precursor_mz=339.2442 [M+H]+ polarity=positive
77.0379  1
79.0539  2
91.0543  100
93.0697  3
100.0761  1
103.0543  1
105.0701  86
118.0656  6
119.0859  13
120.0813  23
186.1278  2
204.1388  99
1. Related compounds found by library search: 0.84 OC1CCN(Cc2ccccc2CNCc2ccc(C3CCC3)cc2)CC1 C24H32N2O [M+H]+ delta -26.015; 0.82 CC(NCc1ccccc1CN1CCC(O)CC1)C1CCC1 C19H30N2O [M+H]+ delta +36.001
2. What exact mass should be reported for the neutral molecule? 338.2358
3. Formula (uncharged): C22H30N2O
4. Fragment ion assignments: 204.1388 C13H18NO+; 120.0813 C8H10N+; 119.0859 C9H11+; 105.0701 C8H9+; 91.0543 C7H7+
5. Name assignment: 1-[(2-{[(1-phenylpropyl)amino]methyl}phenyl)methyl]piperidin-4-ol
6. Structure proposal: CCC(NCc1ccccc1CN1CCC(O)CC1)c1ccccc1
7. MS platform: Bruker timsTOF Pro 2
8. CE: 40 eV
9. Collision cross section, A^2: 179.9
